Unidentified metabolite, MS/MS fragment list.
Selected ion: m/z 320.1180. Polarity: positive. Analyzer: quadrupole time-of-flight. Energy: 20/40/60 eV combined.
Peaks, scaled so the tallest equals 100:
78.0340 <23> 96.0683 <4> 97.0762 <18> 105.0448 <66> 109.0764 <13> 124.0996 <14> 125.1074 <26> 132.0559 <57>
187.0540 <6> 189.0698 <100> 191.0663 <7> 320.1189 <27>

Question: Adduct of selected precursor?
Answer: [M+H]+
Question: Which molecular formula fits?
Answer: C14H17N5O2S
Question: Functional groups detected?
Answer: aniline nitrogen, sulfonamide, pyridine, pyrazole
Question: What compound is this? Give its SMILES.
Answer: CCn1nc(C)c(S(=O)(=O)Nc2cnn3ccccc23)c1C
